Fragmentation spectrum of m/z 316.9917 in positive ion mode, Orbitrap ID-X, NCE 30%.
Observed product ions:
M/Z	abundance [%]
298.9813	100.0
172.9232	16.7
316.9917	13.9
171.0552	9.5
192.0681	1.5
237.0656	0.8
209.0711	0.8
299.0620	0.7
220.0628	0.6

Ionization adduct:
[M+H]+
Write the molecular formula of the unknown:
C14H9BrN2O2
Product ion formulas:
298.9813 C14H8BrN2O+, 172.9232 C5H2BrO2+, 171.0552 C10H7N2O+
Which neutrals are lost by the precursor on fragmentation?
H2O (water) to 298.9813
Substance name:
5-bromo-N-(quinolin-8-yl)furan-2-carboxamide
Proposed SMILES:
c1cc(C(=O)Nc2cccc3cccnc23)oc1Br
